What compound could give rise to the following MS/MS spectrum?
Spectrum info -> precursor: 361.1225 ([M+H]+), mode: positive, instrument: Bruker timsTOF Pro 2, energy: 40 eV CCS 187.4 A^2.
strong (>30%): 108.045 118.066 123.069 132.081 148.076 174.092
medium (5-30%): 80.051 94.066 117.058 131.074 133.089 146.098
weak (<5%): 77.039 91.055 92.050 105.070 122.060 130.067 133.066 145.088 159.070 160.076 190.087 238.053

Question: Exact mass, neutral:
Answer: 360.1144
Question: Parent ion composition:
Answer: C18H21N2O4S+
Question: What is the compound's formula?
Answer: C18H20N2O4S
Question: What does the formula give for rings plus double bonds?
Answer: 10
Question: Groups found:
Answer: amide; methoxy; aniline nitrogen; sulfonamide; benzene ring
Question: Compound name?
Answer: 1-acetyl-N-(2-methoxyphenyl)-2-methyl-2,3-dihydro-1H-indole-5-sulfonamide
Question: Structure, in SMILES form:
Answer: COc1ccccc1NS(=O)(=O)c1ccc2c(c1)CC(C)N2C(C)=O
